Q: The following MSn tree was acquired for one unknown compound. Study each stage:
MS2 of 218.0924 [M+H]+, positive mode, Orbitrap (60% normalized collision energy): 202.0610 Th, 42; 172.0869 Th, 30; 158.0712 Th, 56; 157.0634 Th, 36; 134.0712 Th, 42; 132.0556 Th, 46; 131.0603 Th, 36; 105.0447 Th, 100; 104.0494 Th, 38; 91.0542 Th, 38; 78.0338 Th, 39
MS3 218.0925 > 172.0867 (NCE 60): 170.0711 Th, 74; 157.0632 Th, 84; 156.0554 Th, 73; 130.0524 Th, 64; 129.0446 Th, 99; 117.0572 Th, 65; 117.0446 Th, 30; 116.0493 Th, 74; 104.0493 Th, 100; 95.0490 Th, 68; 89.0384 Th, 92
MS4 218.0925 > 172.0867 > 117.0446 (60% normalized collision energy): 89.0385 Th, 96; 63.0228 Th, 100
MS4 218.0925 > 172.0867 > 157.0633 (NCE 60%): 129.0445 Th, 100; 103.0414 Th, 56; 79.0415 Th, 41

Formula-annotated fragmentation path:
C11H12N3O2+ -(CH2O2)-> C10H10N3+ -(C3H5N)-> C7H5N2+
C11H12N3O2+ -(CH2O2)-> C10H10N3+ -(CH3)-> C9H7N3+
1. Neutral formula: C11H11N3O2
2. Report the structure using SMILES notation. Cn1ncc2c(C(=O)O)cc(C3CC3)nc21
